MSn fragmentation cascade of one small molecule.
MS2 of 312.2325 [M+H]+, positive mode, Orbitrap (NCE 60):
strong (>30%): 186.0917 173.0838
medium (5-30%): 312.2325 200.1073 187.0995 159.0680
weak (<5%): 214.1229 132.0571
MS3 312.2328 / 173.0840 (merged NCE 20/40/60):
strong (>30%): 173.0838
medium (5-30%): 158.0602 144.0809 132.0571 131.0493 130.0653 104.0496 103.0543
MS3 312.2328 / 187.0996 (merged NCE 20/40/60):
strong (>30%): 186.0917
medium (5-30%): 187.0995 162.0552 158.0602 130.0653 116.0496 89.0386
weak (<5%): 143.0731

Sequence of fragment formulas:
C21H30NO+, minus C10H19 gives C11H11NO+
C21H30NO+, minus C9H17 gives C12H13NO+
Q: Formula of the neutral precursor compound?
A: C21H29NO
Q: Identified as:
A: (Z)-1-Methyl-2-(undec-6-enyl)quinolin-4(1H)-one
Q: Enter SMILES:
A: CCCCC=CCCCCCc1cc(=O)c2ccccc2n1C
Q: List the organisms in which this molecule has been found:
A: Tetradium ruticarpum
